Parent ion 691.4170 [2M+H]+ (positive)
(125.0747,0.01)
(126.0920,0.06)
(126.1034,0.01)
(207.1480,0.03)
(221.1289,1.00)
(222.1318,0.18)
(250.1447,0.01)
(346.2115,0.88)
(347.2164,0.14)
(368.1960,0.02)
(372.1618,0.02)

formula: C19H27N3O3
precursor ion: C38H55N6O6+
groups: amide, alcohol, piperidine
smiles: C1(c2ccc(C(=O)NC3C=CC(CO)C3)n2C)CCCCN1C(C)=O
instrument: Bruker timsTOF Pro 2
collision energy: 20 eV
ccs: 256.9
